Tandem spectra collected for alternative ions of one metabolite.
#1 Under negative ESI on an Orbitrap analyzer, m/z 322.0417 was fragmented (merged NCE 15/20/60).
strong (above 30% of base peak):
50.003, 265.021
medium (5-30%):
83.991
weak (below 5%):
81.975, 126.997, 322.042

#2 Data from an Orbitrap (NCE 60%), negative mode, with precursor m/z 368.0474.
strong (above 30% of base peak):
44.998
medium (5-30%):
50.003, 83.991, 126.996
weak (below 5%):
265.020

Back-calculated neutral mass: 323.0490 from 322.0417 as [M-H]-, 323.0492 from 368.0474 as [M+HCOO]-.
FORMULA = C14H14ClN3O2S
FRAGMENTS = from the [M+HCOO]- precursor, 83.991 C3H2NS-; 50.003 C3N-
SMILES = c1(Cl)ccc(CCNC(=O)c2csc(C(=O)NC)n2)cc1
NAME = N4-[2-(4-CHLOROPHENYL)ETHYL]-N2-METHYL-1,3-THIAZOLE-2,4-DICARBOXAMIDE
